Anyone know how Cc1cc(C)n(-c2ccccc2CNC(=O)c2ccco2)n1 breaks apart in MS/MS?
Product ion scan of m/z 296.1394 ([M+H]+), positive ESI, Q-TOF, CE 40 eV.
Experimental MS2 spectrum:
#m/z	Intensity
115.0548	3
117.0704	6
127.0546	4
128.0568	3
129.0596	4
130.0654	4
141.0706	4
143.0735	11
144.0814	22
158.0970	6
167.0737	7
168.0814	13
169.0791	9
170.0846	23
184.0992	4
185.1082	100
